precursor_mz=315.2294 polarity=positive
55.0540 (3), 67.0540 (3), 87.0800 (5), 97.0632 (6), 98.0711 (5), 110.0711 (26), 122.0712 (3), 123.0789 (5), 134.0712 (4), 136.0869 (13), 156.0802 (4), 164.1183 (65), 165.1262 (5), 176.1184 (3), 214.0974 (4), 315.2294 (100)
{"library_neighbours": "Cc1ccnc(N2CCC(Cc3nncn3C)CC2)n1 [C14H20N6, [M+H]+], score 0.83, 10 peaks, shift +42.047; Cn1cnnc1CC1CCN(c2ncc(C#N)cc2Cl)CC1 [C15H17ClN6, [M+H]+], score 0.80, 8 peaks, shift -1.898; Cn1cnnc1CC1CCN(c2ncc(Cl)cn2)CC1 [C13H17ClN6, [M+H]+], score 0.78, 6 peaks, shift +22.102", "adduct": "[M+H]+", "formula": "C17H26N6", "precursor_ion": "C17H27N6+", "fragments": "164.1183 C9H14N3+; 136.0869 C7H10N3+; 110.0711 C5H8N3+", "smiles": "CC(C)Cc1cc(N2CCC(Cc3nncn3C)CC2)ncn1", "instrument": "Orbitrap ID-X", "collision_energy": "NCE 20/60 merged"}
